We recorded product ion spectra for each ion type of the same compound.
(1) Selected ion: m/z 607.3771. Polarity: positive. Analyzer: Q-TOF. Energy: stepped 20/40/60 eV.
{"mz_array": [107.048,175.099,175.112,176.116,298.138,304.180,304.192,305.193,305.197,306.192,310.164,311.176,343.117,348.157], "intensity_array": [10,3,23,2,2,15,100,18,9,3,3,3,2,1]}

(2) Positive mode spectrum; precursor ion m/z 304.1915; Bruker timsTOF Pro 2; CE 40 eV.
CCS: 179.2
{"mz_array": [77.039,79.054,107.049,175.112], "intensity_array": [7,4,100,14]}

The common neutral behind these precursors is 303.1849 from 607.3771 as [2M+H]+; 303.1842 from 304.1915 as [M+H]+.
FORMULA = C18H25NO3
FRAGMENTS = from the [2M+H]+ precursor, 304.192 C18H26NO3+, 175.112 C12H15O+, 175.099 C11H13NO+, 107.048 C7H7O+
SMILES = O=C(O)C1CCCCN1Cc1cccc(OC2CCCC2)c1
NAME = 1-{[3-(cyclopentyloxy)phenyl]methyl}piperidine-2-carboxylic acid
